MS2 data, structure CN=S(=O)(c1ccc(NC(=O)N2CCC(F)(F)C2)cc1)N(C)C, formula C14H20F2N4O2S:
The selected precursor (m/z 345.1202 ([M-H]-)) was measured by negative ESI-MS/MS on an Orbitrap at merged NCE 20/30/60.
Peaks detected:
[41.998,81] <CNO->
[66.034,114] <C4H4N->
[84.025,39] <C4H3FN->
[91.042,179]
[92.050,244] <C6H6N->
[118.029,90] <C7H4NO->
[131.061,106] <C8H7N2->
[147.056,318] <C8H7N2O->
[204.070,136]
[212.086,54] <C9H14N3OS->
[213.090,37]
[224.076,130]
[233.096,460]
[253.103,461]
[325.114,715] <C14H18FN4O2S->
[345.120,1000] <C14H19F2N4O2S->
